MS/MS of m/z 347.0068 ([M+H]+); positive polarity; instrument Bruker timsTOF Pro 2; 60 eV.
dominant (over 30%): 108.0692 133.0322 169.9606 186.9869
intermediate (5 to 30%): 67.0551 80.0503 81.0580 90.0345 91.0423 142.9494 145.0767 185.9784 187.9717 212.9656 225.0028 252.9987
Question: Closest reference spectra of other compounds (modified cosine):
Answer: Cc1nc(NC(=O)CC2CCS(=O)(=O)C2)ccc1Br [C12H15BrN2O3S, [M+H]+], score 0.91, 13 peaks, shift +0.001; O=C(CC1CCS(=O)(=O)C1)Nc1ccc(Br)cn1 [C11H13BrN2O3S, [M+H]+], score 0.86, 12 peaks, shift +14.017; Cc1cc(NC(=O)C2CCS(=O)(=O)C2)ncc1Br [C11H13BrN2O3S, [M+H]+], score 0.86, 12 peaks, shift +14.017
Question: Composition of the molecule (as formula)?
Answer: C12H15BrN2O3S
Question: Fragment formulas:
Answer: 225.0028 C9H10BrN2+, 186.9869 C6H8BrN2+, 169.9606 C6H5BrN+, 133.0322 C5H9O2S+, 108.0692 C6H8N2+
Question: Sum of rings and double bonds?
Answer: 6
Question: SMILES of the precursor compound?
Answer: Cc1cc(NC(=O)CC2CCS(=O)(=O)C2)ncc1Br
